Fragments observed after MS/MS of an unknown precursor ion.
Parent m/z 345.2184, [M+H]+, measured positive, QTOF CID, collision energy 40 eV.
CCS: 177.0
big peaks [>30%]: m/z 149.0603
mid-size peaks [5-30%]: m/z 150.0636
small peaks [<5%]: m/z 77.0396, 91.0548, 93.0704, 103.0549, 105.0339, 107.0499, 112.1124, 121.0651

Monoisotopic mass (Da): 344.2100. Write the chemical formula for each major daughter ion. 149.0603 C9H9O2+. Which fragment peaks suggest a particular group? 91.0548 = benzyl/tropylium; 77.0396 = phenyl. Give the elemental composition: C20H28N2O3. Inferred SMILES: CCC1CN(C(=O)C2CC2)CCC1NCc1cccc2c1OCCO2. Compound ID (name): 1-cyclopropanecarbonyl-N-[(2,3-dihydro-1,4-benzodioxin-5-yl)methyl]-3-ethylpiperidin-4-amine.
